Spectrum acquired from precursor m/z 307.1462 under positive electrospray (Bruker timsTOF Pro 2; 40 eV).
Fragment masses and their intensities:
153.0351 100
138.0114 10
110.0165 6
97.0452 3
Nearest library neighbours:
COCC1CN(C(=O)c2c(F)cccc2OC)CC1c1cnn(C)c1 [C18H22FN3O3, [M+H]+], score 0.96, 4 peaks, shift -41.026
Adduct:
[M+H]+
Best-fit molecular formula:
C16H19FN2O3
Main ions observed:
153.0351 C8H6FO2+; 138.0114 C7H3FO2+; 110.0165 C6H3FO+; 97.0452 C6H6F+
Output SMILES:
COc1cccc(F)c1C(=O)N1CCCC2C(=O)N(C)CC21
